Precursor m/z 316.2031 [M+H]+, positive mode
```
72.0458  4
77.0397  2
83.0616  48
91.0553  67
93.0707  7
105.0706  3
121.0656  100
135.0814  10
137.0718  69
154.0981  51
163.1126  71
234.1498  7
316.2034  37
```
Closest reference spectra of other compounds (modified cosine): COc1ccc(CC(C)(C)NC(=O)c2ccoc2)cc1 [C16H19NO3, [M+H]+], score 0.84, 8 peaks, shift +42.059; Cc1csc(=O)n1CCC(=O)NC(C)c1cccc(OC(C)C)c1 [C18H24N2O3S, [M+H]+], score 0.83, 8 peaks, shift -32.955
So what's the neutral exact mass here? 315.1947
Candidate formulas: C15H26FN3O3 (0.0 ppm), C16H30NO3P (-1.6 ppm), C18H25N3O2 (+3.6 ppm), C13H26ClN7 (+6.4 ppm); 19 CHNOPSFCl formulas within 10 ppm
Give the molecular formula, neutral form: C18H25N3O2
Any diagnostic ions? 91.0553 = benzyl/tropylium, 77.0397 = phenyl
Report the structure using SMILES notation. COc1ccccc1CC(C)(C)NC(=O)CCn1cc(C)cn1
Instrument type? Bruker timsTOF Pro 2
Collision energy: stepped 20/40/60 eV
